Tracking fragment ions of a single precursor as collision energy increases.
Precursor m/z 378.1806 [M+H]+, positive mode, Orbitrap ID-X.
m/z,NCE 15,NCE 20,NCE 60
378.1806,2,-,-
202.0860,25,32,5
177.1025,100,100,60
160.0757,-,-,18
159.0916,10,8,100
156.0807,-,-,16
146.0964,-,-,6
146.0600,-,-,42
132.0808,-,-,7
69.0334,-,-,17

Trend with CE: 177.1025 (C10H13N2O+) dominant early, 159.0916 (C10H11N2+) dominant late.
1. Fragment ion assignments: 202.0860 C12H12NO2+, 177.1025 C10H13N2O+, 160.0757 C10H10NO+, 159.0916 C10H11N2+, 156.0807 C11H10N+, 146.0600 C9H8NO+, 69.0334 C4H5O+
2. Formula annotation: C22H23N3O3
3. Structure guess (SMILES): O=C1Cc2cc(CCCC(=O)Nc3ccccc3N3CCCC3=O)ccc2N1
